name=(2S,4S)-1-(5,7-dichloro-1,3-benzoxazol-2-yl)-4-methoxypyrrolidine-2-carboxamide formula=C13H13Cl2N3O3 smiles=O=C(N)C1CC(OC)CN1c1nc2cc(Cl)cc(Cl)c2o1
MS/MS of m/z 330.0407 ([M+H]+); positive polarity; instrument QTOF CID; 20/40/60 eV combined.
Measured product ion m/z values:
Peak m/z	abundance	ion
132.961	16
160.957	10
189.022	3	C10H6ClN2+
190.030	3
218.025	6
225.983	7	C10H6Cl2NO+
252.994	100	C11H7Cl2N2O+
285.020	77	C12H11Cl2N2O2+
330.041	31	C13H14Cl2N3O3+
